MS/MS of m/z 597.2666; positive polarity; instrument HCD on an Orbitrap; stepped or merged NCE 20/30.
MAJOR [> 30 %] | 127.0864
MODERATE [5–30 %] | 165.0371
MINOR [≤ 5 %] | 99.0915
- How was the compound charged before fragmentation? [M+H]+
- What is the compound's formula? C33H36N6O3S
- Any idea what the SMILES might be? Cc1c(NC(=O)c2cc3c(s2)CCCC3)cccc1-c1cn(C)c(=O)c(Nc2ccc(C3C(=O)N(C)CCN3C)cc2)n1
